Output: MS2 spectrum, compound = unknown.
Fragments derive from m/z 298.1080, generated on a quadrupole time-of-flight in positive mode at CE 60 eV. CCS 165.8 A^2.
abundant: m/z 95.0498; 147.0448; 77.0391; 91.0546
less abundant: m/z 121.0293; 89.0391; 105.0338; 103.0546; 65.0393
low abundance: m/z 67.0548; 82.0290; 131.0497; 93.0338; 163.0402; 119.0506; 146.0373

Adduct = [M+H]+
Formula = C17H15NO4
Smiles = Cc1ccc(CN(C)C(=O)c2cc(=O)c3ccccc3o2)o1
Name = N-methyl-N-[(5-methylfuran-2-yl)methyl]-4-oxo-4H-chromene-2-carboxamide
